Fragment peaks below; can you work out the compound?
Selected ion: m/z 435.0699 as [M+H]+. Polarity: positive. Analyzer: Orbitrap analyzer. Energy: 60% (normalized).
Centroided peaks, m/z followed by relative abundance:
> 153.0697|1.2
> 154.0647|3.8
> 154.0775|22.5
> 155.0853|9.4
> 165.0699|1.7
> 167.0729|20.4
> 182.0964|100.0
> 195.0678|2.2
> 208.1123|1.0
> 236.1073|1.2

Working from [M+H]+: M = 435.0699 - 1.0073 = 434.0626 Da.
The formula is C23H19BrN2O2 (-0.8 ppm, RDBE 15).
Peak-by-peak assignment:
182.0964 C13H12N+, loss of C10H8BrNO2
167.0729 C12H9N+, loss of C11H11BrNO2
155.0853 C12H11+, loss of C11H9BrN2O2
154.0775 C12H10+, loss of C11H10BrN2O2
154.0647 C11H8N+, loss of C12H12BrNO2
For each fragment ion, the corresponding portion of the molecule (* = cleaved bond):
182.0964 *CN(*)c1ccc2c3c(cccc13)CC2
167.0729 *N(*)c1ccc2c3c(cccc13)CC2
155.0853 *c1ccc2c3c(cccc13)CC2
154.0775 *c1ccc2c3c(cccc13)CC2
The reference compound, O=C(Nc1ccccc1Br)C1CC(=O)N(c2ccc3c4c(cccc24)CC3)C1, has the formula C23H19BrN2O2.
